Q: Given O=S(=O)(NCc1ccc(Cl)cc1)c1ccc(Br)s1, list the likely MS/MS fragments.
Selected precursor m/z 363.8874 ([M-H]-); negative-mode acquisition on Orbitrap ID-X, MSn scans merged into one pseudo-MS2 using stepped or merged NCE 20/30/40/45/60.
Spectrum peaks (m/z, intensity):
'64.970' '14' | '78.918' '17' | '79.973' '2' | '80.980' '100' | '94.983' '5' | '160.906' '3' | '283.961' '30' | '363.887' '33'
